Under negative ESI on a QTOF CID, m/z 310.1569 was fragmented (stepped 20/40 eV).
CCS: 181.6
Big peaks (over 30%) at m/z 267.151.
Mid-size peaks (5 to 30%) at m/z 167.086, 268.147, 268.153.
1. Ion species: [M-H]-
2. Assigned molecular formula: C18H21N3O2
3. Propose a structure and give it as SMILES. c1(CNC(=O)C(C)NC(N)=O)cccc(-c2cccc(C)c2)c1
